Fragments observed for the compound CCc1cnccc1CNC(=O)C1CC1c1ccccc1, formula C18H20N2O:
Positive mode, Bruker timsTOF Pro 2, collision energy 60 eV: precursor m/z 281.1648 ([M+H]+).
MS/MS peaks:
mz_values: [80.050, 91.055, 92.050, 93.058, 106.066, 107.061, 108.081, 115.055, 117.070, 118.066, 120.081, 127.055]
intensity_values: [0.19, 0.39, 0.18, 0.64, 0.14, 0.28, 0.28, 0.59, 0.23, 0.22, 1.00, 0.74]
